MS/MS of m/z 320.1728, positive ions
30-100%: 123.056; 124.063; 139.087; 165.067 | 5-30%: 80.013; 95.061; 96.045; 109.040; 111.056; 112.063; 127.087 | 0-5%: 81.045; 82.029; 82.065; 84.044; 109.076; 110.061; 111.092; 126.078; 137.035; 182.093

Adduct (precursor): [M+H]+. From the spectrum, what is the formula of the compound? C15H21N5O3. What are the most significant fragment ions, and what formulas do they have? 165.067 C8H9N2O2+, 139.087 C7H11N2O+, 123.056 C6H7N2O+. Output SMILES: COc1c(CNC(=O)c2nn3c(c2C)OCCC3)c(C)nn1C. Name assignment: N-[(5-methoxy-1,3-dimethyl-1H-pyrazol-4-yl)methyl]-3-methyl-5H,6H,7H-pyrazolo[3,2-b][1,3]oxazine-2-carboxamide. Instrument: Bruker timsTOF Pro 2. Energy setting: 60 eV.
